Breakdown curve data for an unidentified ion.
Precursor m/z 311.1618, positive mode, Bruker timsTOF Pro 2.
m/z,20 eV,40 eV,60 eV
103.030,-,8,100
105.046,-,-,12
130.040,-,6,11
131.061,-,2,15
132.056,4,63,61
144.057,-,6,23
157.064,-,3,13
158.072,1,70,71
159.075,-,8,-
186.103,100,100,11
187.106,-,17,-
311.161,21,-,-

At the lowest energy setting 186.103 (C11H12N3+) is the base peak; at the highest, 103.030 (C6H3N2+) is.
1. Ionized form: [M+H]+
2. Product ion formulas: 186.103 C11H12N3+; 158.072 C9H8N3+; 144.057 C8H6N3+; 132.056 C7H6N3+; 131.061 C8H7N2+; 130.040 C7H4N3+; 105.046 C6H5N2+; 103.030 C6H3N2+
3. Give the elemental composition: C16H18N6O
4. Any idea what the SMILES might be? CNC(=O)c1ccn(C2CCCN(c3ccc(C#N)cn3)C2)n1
5. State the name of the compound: 1-[1-(5-cyanopyridin-2-yl)piperidin-3-yl]-N-methyl-1H-pyrazole-3-carboxamide
